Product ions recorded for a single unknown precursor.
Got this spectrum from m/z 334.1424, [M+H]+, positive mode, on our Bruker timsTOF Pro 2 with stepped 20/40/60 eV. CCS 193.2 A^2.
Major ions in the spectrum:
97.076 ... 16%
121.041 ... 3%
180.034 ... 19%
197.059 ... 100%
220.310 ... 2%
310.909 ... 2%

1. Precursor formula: C16H21ClN5O+
2. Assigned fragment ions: 197.059 C8H10ClN4+; 180.034 C8H7ClN3+; 97.076 C5H9N2+
3. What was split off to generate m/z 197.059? C8H11NO
4. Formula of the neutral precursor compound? C16H20ClN5O
5. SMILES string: CC1CC=CCC1NC(=O)NCCc1cnc2c(Cl)cnn2c1
